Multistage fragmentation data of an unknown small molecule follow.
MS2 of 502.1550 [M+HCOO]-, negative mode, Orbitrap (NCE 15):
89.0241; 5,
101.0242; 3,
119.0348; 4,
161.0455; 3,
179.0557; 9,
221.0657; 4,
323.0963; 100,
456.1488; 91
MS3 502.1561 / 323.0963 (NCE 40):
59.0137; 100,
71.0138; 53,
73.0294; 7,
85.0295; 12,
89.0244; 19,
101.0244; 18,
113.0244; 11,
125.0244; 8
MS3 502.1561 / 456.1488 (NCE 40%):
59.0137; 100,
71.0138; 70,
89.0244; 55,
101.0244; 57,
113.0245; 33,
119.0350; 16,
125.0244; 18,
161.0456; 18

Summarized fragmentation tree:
C21H28NO13-, minus C9H9NO3 gives C12H19O10-
C21H28NO13-, minus CH2O2 gives C20H26NO11-
1. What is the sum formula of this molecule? C20H27NO11
2. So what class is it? Organic oxygen compounds > Organooxygen compounds > Carbohydrates and carbohydrate conjugates
3. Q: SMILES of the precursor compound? N#CC(OC1OC(COC2OC(CO)C(O)C(O)C2O)C(O)C(O)C1O)c1ccccc1
